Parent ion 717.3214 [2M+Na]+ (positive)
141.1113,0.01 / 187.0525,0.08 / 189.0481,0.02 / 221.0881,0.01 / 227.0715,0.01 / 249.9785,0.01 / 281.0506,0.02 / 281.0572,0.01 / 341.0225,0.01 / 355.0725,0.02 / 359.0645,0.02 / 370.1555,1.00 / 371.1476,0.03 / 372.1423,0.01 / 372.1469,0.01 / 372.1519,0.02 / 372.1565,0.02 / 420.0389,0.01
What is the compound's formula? C18H25N3O2S
Which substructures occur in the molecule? sulfonamide; benzene ring; indole
Best-matching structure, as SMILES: c1ccc2c(C3=CCN(S(=O)(=O)N(CC)CC)CC3)c(C)[nH]c2c1
MS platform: Bruker timsTOF Pro 2
Which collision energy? stepped 20/40/60 eV
